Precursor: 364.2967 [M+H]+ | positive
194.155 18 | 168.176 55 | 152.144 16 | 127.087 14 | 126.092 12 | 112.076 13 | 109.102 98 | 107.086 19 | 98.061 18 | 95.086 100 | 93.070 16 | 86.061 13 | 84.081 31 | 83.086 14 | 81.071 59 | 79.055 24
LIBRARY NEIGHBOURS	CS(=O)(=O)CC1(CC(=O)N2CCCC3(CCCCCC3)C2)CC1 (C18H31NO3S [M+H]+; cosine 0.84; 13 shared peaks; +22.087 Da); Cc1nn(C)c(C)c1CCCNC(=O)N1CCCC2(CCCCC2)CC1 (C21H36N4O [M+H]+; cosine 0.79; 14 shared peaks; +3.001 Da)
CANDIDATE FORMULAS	C21H37N3O2 (+2.3 ppm), C16H35F2N7 (-7.6 ppm), C26H37N (-8.7 ppm), C17H33N9 (+9.7 ppm); 12 CHNOPSFCl formulas within 10 ppm
FORMULA	C21H37N3O2
FRAGMENTS	194.155 C12H20NO+, 168.176 C11H22N+, 109.102 C8H13+, 107.086 C8H11+, 95.086 C7H11+, 84.081 C5H10N+, 81.071 C6H9+, 79.055 C6H7+
DIAGNOSTIC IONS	84.081 = tetrahydropyridinium (piperidine type)
RDBE	5
SMILES	C1CC2(CCCCC2)CCCN1C(=O)NC1CCN(C(=O)C(C)C)CC1
INSTRUMENT	Bruker timsTOF Pro 2
COLLISION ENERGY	60 eV
CCS	192.8
